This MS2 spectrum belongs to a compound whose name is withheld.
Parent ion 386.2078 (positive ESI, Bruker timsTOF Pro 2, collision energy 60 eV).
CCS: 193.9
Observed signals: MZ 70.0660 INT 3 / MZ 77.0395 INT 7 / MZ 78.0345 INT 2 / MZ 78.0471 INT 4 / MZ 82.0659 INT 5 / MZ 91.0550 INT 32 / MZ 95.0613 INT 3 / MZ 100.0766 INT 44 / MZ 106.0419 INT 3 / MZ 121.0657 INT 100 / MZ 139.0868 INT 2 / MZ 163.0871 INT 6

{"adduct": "[M+H]+", "formula": "C21H27N3O4", "smiles": "COc1cccc(CC(=O)NC2(c3nc(C4CCCC4)no3)CCOCC2)c1"}
